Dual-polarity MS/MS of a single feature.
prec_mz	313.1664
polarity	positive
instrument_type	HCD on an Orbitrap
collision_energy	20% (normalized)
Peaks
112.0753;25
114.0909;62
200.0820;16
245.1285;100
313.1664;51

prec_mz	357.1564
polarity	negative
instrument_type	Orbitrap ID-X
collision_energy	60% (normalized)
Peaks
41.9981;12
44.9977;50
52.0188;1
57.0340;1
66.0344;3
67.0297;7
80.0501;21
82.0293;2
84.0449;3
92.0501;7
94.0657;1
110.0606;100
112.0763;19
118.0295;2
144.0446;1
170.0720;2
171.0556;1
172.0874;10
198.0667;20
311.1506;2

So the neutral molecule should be 312.1591 from 313.1664 as [M+H]+; 312.1582 from 357.1564 as [M+HCOO]-.
Formula: C17H20N4O2. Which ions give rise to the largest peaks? from the [M+H]+ precursor, 245.1285 C14H17N2O2+; 200.0820 C11H10N3O+; 114.0909 C6H12NO+; 112.0753 C6H10NO+. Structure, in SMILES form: O=C(Nc1cccc(Cn2cccn2)c1)N1C2CCC1COC2.
